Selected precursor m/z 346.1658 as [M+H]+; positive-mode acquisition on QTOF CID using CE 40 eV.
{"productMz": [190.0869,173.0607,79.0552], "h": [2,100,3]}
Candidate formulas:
C19H23NO5 (+2.6 ppm), C12H26ClF2N5S (+5.7 ppm), C10H22F3N7OS (+7.7 ppm); 48 CHNOPSFCl formulas within 10 ppm
Formula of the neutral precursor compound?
C19H23NO5
Note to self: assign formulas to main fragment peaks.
173.0607 C11H9O2+, 79.0552 C6H7+
Best-matching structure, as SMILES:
C1C(C(=O)OC)CC(CNC(=O)c2coc3ccc(CC)cc23)C1O
